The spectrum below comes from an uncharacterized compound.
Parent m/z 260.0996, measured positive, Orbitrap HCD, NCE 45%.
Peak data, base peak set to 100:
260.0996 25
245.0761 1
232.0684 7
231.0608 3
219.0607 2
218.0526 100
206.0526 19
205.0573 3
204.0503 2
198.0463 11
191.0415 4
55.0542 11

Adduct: [M+H]+
Neutral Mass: 259.0921
Fragments: 232.0684 C12H8F2N3+, 218.0526 C11H6F2N3+, 206.0526 C10H6F2N3+, 198.0463 C11H5FN3+, 55.0542 C4H7+
Neutral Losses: C2H4 (ethylene) to 232.0684
Formula: C14H11F2N3
Rdbe: 10
Smiles: N#Cc1cnc2c(F)cc(F)cc2c1N1CCCC1
Name: 6,8-difluoro-4-(pyrrolidin-1-yl)quinoline-3-carbonitrile
